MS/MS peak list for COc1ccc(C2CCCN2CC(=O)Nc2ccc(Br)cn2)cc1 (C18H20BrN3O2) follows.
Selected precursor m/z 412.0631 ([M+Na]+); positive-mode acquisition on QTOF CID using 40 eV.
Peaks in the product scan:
**> 30 %** 160.112 [C11H14N+], 186.055 [C11H8NO2+], 247.108
**5–30 %** 190.156
Collision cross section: 206.4
